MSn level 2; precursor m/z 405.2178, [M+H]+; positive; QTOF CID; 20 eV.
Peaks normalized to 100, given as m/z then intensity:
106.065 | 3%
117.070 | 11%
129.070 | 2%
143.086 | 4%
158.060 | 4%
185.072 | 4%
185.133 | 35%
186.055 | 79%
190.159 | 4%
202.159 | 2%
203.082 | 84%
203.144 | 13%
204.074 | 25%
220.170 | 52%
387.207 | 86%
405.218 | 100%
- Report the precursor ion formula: C25H29N2O3+
- Which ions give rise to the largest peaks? 387.207 C25H27N2O2+, 220.170 C14H22NO+, 203.082 C11H11N2O2+, 186.055 C11H8NO2+, 185.133 C14H17+
- So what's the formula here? C25H28N2O3
- Substructure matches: amide; alcohol; benzene ring; pyridine
- SMILES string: O=C(Cc1cc2ccccc2[nH]c1=O)NC(c1ccccc1)C1(CO)CCCCC1
- Proper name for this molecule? N-{[1-(hydroxymethyl)cyclohexyl](phenyl)methyl}-2-(2-oxo-1,2-dihydroquinolin-3-yl)acetamide
